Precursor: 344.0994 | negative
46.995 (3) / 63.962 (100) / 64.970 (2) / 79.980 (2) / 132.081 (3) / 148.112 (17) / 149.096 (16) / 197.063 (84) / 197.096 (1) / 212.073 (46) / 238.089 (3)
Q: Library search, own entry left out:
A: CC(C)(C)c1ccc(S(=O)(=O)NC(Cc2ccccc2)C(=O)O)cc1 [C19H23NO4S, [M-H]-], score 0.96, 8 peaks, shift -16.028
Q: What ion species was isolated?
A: [M-H]-
Q: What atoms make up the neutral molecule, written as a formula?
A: C15H23NO4S2
Q: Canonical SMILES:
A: CSCCC(NS(=O)(=O)c1ccc(C(C)(C)C)cc1)C(=O)O
Q: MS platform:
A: Orbitrap ID-X
Q: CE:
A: NCE 60%
